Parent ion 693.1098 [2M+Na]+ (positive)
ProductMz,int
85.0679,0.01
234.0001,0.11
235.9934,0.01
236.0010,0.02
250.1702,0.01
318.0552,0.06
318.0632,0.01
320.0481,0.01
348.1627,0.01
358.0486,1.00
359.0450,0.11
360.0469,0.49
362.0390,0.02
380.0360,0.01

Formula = C13H18ClNO5S
Fragments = 358.0486 C13H18ClNNaO5S+
Rdbe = 5
Instrument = Bruker timsTOF Pro 2
Collision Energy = 40 eV
Ccs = 257.3
